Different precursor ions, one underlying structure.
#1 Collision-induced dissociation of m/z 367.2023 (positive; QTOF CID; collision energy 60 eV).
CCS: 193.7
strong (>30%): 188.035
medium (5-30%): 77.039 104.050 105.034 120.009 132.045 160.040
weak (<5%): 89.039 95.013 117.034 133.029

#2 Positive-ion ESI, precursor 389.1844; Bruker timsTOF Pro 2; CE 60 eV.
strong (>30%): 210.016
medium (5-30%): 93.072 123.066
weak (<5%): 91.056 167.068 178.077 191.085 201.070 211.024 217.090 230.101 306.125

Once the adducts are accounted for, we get 366.1950 from 367.2023 as [M+H]+; 366.1952 from 389.1844 as [M+Na]+.
{"formula": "C22H26N2O3", "fragments": "from the [M+H]+ precursor, 188.035 C10H6NO3+; 132.045 C8H6NO+; 105.034 C7H5O+; 104.050 C7H6N+; 77.039 C6H5+", "smiles": "O=C(c1ccc(-c2ccco2)[nH]c1=O)N1CCCC1CC1CC2CCC1C2", "name": "3-[2-({bicyclo[2.2.1]heptan-2-yl}methyl)pyrrolidine-1-carbonyl]-6-(furan-2-yl)-1,2-dihydropyridin-2-one"}
